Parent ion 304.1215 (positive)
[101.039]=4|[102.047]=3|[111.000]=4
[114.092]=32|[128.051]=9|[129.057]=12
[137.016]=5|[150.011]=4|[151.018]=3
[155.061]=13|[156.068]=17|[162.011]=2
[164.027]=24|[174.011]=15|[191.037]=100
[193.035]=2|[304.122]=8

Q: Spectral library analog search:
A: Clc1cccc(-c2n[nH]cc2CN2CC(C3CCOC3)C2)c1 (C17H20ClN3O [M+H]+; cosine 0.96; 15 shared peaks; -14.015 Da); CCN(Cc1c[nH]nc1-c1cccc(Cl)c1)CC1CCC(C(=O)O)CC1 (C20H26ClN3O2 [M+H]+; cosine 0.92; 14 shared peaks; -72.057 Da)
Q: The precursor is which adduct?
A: [M+H]+
Q: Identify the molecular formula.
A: C16H18ClN3O
Q: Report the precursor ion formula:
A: C16H19ClN3O+
Q: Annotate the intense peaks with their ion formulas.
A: 191.037 C10H8ClN2+; 174.011 C10H5ClN+; 156.068 C10H8N2+; 155.061 C10H7N2+; 128.051 C9H6N+; 114.092 C6H12NO+; 111.000 C6H4Cl+
Q: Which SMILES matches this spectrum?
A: OC12CC1CCN(Cc1c[nH]nc1-c1cccc(Cl)c1)C2
Q: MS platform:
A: Bruker timsTOF Pro 2
Q: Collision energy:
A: 20/40/60 eV combined
Q: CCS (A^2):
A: 167.1
